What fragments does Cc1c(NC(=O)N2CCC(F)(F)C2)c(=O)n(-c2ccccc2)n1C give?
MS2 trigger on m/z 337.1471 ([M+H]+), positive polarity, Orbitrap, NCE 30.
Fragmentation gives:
230.092:100 "C12H12N3O2+"
134.041:8 "C5H6F2NO+"
56.049:5 "C3H6N+"
337.147:4 "C16H19F2N4O2+"
202.097:3 "C11H12N3O+"
132.044:3
83.060:2 "C4H7N2+"
